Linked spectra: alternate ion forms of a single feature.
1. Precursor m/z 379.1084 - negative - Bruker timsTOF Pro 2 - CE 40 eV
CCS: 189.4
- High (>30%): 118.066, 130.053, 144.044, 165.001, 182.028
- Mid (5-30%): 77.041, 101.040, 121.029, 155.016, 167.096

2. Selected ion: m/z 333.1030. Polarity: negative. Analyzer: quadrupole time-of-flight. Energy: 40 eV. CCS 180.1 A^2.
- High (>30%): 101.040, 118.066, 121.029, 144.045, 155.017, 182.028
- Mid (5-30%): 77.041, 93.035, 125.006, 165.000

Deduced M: 334.1102 from 379.1084 as [M+HCOO]-; 334.1103 from 333.1030 as [M-H]-.
Which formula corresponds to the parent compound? C15H18N4O3S
Which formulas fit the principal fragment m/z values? from the [M-H]- precursor, 182.028 C8H8NO2S-; 155.017 C7H7O2S-; 144.045 C9H6NO-; 118.066 C8H8N-; 101.040 C8H5-
Identify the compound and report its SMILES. c1(C)c(CNC(=O)NC2CS(=O)(=O)c3ccccc32)cnn1C
